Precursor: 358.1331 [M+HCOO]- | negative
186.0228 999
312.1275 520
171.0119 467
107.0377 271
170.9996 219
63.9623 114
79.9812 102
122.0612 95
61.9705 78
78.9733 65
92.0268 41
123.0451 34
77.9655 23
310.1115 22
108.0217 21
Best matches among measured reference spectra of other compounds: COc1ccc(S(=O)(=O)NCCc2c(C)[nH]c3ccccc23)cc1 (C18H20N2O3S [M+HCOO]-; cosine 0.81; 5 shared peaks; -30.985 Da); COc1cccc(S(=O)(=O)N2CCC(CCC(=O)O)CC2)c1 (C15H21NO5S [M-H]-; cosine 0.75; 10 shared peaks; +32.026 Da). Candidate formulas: C15H23NO4S (+0.4 ppm), C8H23N7O2S2 (-1.8 ppm), C8H18ClF2N9 (+2.3 ppm), C15H21ClFN3O (-2.6 ppm), C9H24N5O3PS (+3.7 ppm); 17 CHNOPSFCl formulas within 5 ppm. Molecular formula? C15H23NO4S. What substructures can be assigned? alcohol; methoxy; sulfonamide; benzene ring. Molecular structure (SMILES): O=S(=O)(NCC(O)C1CCCCC1)c1cccc(OC)c1. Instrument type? Orbitrap ID-X, MSn scans merged into one pseudo-MS2. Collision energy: NCE 15/20/40/60 merged.
